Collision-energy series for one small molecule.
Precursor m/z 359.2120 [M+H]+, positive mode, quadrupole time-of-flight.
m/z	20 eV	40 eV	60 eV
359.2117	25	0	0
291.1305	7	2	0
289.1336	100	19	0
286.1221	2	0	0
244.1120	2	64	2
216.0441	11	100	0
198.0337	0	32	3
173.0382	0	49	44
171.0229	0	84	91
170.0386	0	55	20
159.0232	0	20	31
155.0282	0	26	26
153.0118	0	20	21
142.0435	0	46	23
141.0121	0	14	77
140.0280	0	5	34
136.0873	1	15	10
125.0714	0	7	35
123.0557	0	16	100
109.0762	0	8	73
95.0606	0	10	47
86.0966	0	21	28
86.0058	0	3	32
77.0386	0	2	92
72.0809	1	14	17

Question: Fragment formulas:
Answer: 289.1336 C11H21N4O3S+; 244.1120 C10H18N3O2S+; 173.0382 C6H9N2O2S+; 170.0386 C6H8N3OS+; 155.0282 C6H7N2OS+; 153.0118 C6H5N2OS+; 141.0121 C5H5N2OS+; 136.0873 C7H10N3+
Question: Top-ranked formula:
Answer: C16H30N4O3S
Question: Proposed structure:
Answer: CCN(CC)S(=O)(=O)c1c(C)nn(CC(=O)NC(C)(C)CC)c1C
Question: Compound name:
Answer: 2-[4-(diethylsulfamoyl)-3,5-dimethyl-1H-pyrazol-1-yl]-N-(2-methylbutan-2-yl)acetamide
